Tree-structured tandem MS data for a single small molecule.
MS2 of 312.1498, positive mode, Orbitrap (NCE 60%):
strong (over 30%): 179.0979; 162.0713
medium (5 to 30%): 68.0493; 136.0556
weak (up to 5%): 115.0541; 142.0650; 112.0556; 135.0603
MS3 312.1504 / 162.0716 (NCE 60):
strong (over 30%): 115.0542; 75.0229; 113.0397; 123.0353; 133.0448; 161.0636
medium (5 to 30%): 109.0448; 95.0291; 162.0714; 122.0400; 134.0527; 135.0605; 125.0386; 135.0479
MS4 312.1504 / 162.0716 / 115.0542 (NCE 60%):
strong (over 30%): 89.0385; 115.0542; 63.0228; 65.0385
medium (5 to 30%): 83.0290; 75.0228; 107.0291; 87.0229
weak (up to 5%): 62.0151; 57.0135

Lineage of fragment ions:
C18H19FN3O+, minus C8H10N2O gives C10H9FN+, minus CH2FN gives C9H7+
1. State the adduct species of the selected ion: [M+H]+
2. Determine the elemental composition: C18H18FN3O
3. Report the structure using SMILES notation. c1c(F)cccc1N(C(=O)Nc1cccc(C)c1)C1=NCCC1
